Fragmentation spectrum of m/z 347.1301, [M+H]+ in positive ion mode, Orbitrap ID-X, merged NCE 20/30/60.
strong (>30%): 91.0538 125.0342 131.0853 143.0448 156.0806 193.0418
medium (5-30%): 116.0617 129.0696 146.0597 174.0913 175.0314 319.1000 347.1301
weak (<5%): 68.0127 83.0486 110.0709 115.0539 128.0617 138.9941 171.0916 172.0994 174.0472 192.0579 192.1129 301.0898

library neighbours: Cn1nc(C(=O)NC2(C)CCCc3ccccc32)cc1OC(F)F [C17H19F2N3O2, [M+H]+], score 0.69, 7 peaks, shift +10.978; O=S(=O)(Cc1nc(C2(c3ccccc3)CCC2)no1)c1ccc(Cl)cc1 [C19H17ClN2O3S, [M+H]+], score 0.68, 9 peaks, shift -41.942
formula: C17H16F2N4O2
rdbe: 11
smiles: Cn1nc(-c2nc(C3CCCc4ccccc43)no2)cc1OC(F)F
